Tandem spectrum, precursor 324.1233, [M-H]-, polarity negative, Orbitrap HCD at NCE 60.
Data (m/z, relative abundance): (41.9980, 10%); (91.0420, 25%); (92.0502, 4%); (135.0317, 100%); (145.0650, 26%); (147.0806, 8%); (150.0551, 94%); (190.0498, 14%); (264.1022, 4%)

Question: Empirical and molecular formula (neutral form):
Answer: C19H19NO4
Question: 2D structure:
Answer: COC(=O)c1ccc(NC(=O)CCc2ccc3c(c2)CCO3)cc1
